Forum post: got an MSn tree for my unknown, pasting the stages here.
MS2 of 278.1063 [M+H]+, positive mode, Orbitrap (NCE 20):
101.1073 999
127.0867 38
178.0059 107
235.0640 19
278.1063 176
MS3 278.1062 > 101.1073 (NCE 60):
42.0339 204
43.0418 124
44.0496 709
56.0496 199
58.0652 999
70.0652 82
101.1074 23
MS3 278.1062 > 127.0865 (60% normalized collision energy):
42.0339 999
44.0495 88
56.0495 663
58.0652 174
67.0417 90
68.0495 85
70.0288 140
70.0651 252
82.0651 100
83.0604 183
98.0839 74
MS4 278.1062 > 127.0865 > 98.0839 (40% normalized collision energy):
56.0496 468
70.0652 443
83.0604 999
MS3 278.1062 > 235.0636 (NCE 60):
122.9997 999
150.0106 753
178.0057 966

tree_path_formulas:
C14H17ClN3O+ -(C9H4ClNO)-> C5H13N2+
C14H17ClN3O+ -(C8H6ClN)-> C6H11N2O+ -(CHO)-> C5H10N2+
C14H17ClN3O+ -(C2H5N)-> C12H12ClN2O+
- Which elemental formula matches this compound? C14H16ClN3O
- State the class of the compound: Indolecarboxylic acids and derivatives
- Structure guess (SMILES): N1(C(=O)c2cc3cc(Cl)ccc3[nH]2)CCN(C)CC1
